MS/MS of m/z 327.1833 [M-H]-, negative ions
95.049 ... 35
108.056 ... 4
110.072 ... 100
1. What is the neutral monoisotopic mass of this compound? 328.1899
2. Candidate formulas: C13H27F3N4S (-0.8 ppm), C12H30Cl2N6 (-1.0 ppm), C10H26ClFN8O (+1.1 ppm), C18H24N4O2 (+2.0 ppm), C11H21FN10O (+6.7 ppm); 29 CHNOPSFCl formulas within 10 ppm
3. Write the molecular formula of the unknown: C18H24N4O2
4. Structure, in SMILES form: COc1ccc(CC2CCCN2C(=O)Nc2cc(C)nn2C)cc1
5. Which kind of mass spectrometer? Bruker timsTOF Pro 2
6. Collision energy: 40 eV
7. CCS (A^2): 189.0
